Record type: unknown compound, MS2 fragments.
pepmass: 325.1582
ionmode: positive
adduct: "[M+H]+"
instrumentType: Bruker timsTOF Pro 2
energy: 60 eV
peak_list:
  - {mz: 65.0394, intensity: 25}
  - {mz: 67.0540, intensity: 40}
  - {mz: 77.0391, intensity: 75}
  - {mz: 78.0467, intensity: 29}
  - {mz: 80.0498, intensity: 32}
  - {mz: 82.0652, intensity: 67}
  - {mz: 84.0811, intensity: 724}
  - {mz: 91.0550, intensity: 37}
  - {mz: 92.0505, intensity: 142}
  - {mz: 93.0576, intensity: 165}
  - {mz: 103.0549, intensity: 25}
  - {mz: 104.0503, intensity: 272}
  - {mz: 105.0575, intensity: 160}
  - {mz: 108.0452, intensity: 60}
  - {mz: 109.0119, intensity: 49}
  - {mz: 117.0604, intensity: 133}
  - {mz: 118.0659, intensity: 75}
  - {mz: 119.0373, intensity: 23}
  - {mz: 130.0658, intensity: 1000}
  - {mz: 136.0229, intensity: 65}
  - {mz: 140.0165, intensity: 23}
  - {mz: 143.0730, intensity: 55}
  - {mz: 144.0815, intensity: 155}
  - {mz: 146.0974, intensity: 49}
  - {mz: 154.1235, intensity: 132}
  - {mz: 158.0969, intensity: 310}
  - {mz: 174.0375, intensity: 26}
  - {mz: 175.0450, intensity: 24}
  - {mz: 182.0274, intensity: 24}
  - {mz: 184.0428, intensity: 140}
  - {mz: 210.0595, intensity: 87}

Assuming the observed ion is [M+H]+, M is 325.1582 - 1.0073 = 324.1509 Da.
39 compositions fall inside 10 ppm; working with C16H24N2O3S (+0.5 ppm; RDBE 6).
Diagnostic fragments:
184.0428 C8H10NO2S+, loss of C8H15NO
158.0969 C11H12N+, loss of C5H13NO3S
144.0815 C10H10N+, loss of C6H15NO3S
130.0658 C9H8N+, loss of C7H17NO3S
105.0575 C7H7N+, loss of C9H18NO3S
104.0503 C7H6N+, loss of C9H19NO3S
93.0576 C6H7N+, loss of C10H18NO3S
92.0505 C6H6N+, loss of C10H19NO3S
84.0811 C5H10N+, loss of C11H15NO3S; tetrahydropyridinium (piperidine type)
Product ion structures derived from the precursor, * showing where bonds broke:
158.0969 *c1ccccc1N1CCCC(*)C1
84.0811 *C1CCCN(*)C1
Formula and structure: C16H24N2O3S; O=S(C)(=O)c1ccccc1N1CCCC(NC(=O)C(C)C)C1
